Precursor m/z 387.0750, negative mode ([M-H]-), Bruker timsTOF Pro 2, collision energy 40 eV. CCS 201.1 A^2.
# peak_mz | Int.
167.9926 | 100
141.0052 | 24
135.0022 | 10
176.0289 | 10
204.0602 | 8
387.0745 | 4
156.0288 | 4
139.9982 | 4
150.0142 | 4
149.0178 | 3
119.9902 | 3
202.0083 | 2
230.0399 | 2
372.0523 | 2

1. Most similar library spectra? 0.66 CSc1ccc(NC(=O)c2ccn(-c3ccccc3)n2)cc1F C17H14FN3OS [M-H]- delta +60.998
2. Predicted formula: C18H17FN4OS2
3. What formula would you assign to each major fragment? 204.0602 C10H10N3S-, 176.0289 C8H6N3S-, 167.9926 C7H3FNOS-, 156.0288 C7H7FNS-, 141.0052 C6H4FNS-, 139.9982 C6H3FNS-, 135.0022 C6H3N2S-
4. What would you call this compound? N-[3-fluoro-4-(methylsulfanyl)phenyl]-1-{thieno[2,3-d]pyrimidin-4-yl}pyrrolidine-2-carboxamide
5. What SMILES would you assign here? CSc1ccc(NC(=O)C2CCCN2c2ncnc3sccc23)cc1F
